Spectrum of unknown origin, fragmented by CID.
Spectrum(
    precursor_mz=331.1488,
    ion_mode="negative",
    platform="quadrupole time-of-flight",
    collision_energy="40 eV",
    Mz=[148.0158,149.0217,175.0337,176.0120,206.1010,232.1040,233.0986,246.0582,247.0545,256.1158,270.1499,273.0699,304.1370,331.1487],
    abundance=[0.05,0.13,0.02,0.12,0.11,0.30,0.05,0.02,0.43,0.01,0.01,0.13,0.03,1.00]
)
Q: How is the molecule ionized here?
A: [M-H]-
Q: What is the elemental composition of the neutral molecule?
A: C18H24N2O2S
Q: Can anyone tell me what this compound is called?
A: N-(6-tert-butyl-3-cyano-4,5,6,7-tetrahydro-1-benzothiophen-2-yl)oxolane-3-carboxamide
Q: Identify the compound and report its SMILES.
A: c1(NC(=O)C2CCOC2)sc2c(c1C#N)CCC(C(C)(C)C)C2
